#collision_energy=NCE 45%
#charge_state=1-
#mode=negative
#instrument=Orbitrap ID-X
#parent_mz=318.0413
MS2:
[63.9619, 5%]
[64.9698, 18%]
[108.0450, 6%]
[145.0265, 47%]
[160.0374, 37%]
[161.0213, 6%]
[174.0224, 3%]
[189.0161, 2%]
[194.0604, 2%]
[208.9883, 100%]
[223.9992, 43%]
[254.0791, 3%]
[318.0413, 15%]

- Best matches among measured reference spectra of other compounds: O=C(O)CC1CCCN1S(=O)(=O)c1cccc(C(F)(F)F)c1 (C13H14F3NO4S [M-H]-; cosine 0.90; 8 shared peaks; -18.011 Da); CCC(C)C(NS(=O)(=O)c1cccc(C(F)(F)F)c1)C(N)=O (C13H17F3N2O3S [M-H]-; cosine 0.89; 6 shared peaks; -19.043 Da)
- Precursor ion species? [M-H]-
- what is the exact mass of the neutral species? 319.0490
- Formula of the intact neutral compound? C13H12F3NO3S
- Putative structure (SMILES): O=S(=O)(NCCc1ccoc1)c1cccc(C(F)(F)F)c1
